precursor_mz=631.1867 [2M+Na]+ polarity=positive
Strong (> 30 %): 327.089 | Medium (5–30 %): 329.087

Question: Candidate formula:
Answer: C14H16N4O2S
Question: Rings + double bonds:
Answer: 9
Question: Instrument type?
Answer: Bruker timsTOF Pro 2
Question: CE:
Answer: 20 eV
Question: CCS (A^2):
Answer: 231.4
